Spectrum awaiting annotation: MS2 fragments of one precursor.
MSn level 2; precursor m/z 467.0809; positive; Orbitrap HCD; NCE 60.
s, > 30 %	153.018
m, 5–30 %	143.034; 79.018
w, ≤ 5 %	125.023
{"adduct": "[M+H-H2O]+", "neutral_mass": "484.0853", "precursor_ion": "C20H19O13+", "fragments": "153.018 C7H5O4+; 143.034 C6H7O4+; 125.023 C6H5O3+; 79.018 C5H3O+", "formula": "C20H20O14", "rdbe": "11", "class": "Benzenoids > Benzene and substituted derivatives", "np_class": "Shikimates and Phenylpropanoids; Phenolic acids (C6-C1); Gallotannins", "groups": "ester; phenol; alcohol; benzene ring", "name": "Hamamelitannin", "smiles": "O=C(OCC1OC(O)C(O)(COC(=O)c2cc(O)c(O)c(O)c2)C1O)c1cc(O)c(O)c(O)c1", "main_genus": "Hamamelis"}
